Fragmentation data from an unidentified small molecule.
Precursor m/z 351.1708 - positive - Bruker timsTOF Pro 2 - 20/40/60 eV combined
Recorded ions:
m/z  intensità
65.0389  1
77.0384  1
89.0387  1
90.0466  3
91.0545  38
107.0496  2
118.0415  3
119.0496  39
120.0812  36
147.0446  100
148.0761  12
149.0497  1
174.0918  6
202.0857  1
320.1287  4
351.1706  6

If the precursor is [M+H]+, then M = 351.1708 - 1.0073 = 350.1635 Da.
We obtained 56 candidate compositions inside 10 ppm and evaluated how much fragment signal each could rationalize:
C21H22N2O3 +1.4 ppm, 99%
C16H23ClN6O +3.8 ppm, 99%
C15H23N6O2P +4.3 ppm, 99%
C14H19FN8O2 +5.8 ppm, 99%
Equal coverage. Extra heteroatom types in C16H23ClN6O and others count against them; C21H22N2O3 stands (+1.4 ppm, RDBE 12).
Breaking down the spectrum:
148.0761 C9H10NO+, loss of C12H13NO2
147.0446 C9H7O2+, loss of C12H16N2O
120.0812 C8H10N+, loss of C13H13NO3
119.0496 C8H7O+, loss of C13H16N2O2
91.0545 C7H7+, loss of C14H16N2O3; benzyl/tropylium
Compound: N-cyclopropyl-N-{[4-(methylcarbamoyl)phenyl]methyl}-1,3-dihydro-2-benzofuran-5-carboxamide. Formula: C21H22N2O3. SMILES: CNC(=O)c1ccc(CN(C(=O)c2ccc3c(c2)COC3)C2CC2)cc1.
